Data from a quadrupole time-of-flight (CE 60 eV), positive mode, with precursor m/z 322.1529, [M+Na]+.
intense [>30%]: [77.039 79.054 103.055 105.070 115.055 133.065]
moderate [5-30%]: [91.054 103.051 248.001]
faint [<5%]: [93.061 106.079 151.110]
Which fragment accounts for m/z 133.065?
C9H9O+
Neutral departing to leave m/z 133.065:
C8H12N3NaO
Which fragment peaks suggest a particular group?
91.054 = benzyl/tropylium; 77.039 = phenyl
Formula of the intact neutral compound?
C17H21N3O2
Top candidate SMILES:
CCc1ccccc1C(=O)N1CCCCCC1c1ncon1
